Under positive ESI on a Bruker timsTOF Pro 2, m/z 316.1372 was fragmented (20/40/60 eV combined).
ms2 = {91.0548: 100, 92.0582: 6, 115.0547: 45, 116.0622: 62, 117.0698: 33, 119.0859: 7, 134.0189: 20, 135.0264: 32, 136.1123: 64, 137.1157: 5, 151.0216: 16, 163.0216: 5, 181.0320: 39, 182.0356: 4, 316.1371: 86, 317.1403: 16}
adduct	[M+H]+
formula	C18H21NO2S
smiles	O=S1(=O)CCC(NCCCc2ccccc2)c2ccccc21
